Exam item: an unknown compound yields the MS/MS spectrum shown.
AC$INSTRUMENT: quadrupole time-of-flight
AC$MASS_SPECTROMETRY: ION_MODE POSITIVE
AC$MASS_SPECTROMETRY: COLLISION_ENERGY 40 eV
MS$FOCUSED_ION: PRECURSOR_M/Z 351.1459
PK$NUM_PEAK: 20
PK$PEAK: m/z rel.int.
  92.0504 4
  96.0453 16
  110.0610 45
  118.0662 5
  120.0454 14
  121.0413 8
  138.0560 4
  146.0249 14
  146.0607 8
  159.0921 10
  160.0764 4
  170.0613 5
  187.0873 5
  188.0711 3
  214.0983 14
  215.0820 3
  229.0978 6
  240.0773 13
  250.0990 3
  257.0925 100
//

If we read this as [M+H]+, the neutral should be 351.1459 - 1.0073 = 350.1386 Da.
Within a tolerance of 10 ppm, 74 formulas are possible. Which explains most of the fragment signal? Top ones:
C12H18N10OS +0.1 ppm, 100%
C19H18N4O3 +2.1 ppm, 100%
C17H23N2O4P -2.6 ppm, 100%
C14H19ClN8O +4.5 ppm, 100%
C13H19N8O2P +5.0 ppm, 100%
Parsimony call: C19H18N4O3 (+2.1 ppm, RDBE 13) beats C12H18N10OS, which covers the fragments equally but needs more heteroatom kinds.
Fragment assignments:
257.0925 C14H13N2O3+, loss of C5H6N2
240.0773 C13H10N3O2+, loss of C6H9NO
214.0983 C12H12N3O+, loss of C7H7NO2
146.0607 C9H8NO+, loss of C10H11N3O2
146.0249 C8H4NO2+, loss of C11H15N3O
121.0413 C6H5N2O+, loss of C13H14N2O2
120.0454 C7H6NO+, loss of C12H13N3O2
110.0610 C6H8NO+, loss of C13H11N3O2
96.0453 C5H6NO+, loss of C14H13N3O2
Assign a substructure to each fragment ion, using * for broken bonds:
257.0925 *C(=O)c1cccc(NC(=O)Cc2c(C)noc2C)c1
240.0773 *C(=O)Nc1cccc(C(=O)Nc2cccnc2)c1
214.0983 *Nc1cccc(C(=O)Nc2cccnc2)c1
146.0249 *C(=O)Nc1cccc(C(*)=O)c1
The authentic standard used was 3-[2-(3,5-dimethyl-1,2-oxazol-4-yl)acetamido]-N-(pyridin-3-yl)benzamide, C19H18N4O3, SMILES Cc1noc(C)c1CC(=O)Nc1cccc(C(=O)Nc2cccnc2)c1.
